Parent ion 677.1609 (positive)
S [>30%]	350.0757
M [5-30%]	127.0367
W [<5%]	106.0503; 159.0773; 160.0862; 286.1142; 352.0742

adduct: [2M+Na]+
formula: C14H15F2N3O2S
smiles: O=S(=O)(Cc1ccc(F)cc1F)c1nnc2n1CCCCC2
instrument: Bruker timsTOF Pro 2
collision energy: 60 eV
ccs: 237.0
